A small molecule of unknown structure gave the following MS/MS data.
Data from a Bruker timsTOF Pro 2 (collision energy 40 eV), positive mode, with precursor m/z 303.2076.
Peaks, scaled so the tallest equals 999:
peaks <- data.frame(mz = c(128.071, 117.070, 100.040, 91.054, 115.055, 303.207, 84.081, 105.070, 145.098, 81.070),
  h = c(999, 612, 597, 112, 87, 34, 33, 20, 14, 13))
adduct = [M+H]+
formula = C18H26N2O2
smiles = CC1CCCC(c2ccccc2)N1CCCN1CCOC1=O
